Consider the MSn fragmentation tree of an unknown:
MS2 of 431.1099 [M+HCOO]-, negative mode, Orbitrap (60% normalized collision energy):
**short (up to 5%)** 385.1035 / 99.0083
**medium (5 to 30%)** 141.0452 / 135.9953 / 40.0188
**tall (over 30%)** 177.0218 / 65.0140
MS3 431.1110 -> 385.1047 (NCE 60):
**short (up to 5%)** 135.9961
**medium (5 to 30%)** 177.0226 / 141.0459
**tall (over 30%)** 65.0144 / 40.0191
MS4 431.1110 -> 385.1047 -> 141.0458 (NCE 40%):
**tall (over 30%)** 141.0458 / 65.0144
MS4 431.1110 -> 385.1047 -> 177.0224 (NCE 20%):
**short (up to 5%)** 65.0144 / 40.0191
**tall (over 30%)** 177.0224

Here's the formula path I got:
C18H19ClF3N4O3- -(CH2O2)-> C17H17ClF3N4O- -(C8H12ClF3N2O)-> C9H5N2-
C18H19ClF3N4O3- -(CH2O2)-> C17H17ClF3N4O- -(C8H11F3N2O)-> C9H6ClN2-
Q: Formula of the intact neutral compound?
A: C17H18ClF3N4O
Q: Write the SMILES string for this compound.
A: c1c(-c2ccccc2Cl)n[nH]c1C(=O)NCC1CCN(CC(F)(F)F)C1
